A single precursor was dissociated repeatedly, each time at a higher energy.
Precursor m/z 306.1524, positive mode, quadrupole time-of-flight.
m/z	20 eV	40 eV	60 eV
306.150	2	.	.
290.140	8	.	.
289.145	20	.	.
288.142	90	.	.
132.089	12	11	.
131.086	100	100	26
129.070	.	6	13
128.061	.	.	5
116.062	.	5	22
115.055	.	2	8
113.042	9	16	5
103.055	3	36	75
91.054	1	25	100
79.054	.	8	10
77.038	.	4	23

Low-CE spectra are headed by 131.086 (C10H11+); high-CE spectra are headed by 91.054 (C7H7+).
Adduct	[M+H]+
Fragments	288.142 C17H22NOS+, 131.086 C10H11+, 129.070 C10H9+, 116.062 C9H8+, 113.042 C6H9S+, 103.055 C8H7+, 91.054 C7H7+, 79.054 C6H7+
Formula	C17H23NO2S
Smiles	O=C(NCC1(O)CCSCC1)C1(c2ccccc2)CCC1
